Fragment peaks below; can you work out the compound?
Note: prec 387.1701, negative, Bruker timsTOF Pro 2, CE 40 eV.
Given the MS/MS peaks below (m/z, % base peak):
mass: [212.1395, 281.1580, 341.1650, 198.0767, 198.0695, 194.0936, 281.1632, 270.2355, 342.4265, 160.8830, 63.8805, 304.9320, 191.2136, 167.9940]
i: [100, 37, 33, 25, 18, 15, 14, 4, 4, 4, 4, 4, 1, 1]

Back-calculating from [M+HCOO]-, 387.1701 - 44.9982 yields a neutral mass of 342.1719 Da.
formula_candidates=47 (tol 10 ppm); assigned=C15H26N4O3S; error=-1.9 ppm; rdbe=5
Fragment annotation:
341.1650 C15H25N4O3S-, loss of formic acid from the adduct (CH2O2)
281.1632 C13H21N4O3-, loss of C3H6O2S
212.1395 C10H18N3O2-, loss of C6H9NO3S
198.0695 C8H12N3OS-, loss of C8H15NO4
194.0936 C9H12N3O2-, loss of C7H15NO3S
Confirmed: C1CC(NC(=O)N2CCOCC2)CCN1C(=O)N1CCSCC1 (C15H26N4O3S).
